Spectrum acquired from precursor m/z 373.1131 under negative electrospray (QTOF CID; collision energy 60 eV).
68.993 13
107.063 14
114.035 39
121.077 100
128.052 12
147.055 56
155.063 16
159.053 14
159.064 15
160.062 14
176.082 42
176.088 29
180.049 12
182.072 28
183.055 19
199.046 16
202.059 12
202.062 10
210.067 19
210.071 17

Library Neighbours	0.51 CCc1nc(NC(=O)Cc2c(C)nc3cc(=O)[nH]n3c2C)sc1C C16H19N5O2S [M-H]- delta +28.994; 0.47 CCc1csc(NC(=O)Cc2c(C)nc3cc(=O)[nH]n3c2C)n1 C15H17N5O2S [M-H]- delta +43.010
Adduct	[M-H]-
Neutral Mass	374.1202
Formula	C15H17F3N4O4
Fragments	202.062 C10H8N3O2-; 180.049 C6H8F2NO3-; 176.082 C9H10N3O-; 147.055 C8H7N2O-
Rdbe	8
Smiles	COC(=O)C(CC(F)(F)F)NC(=O)Cc1c(C)nc2cc(=O)[nH]n2c1C
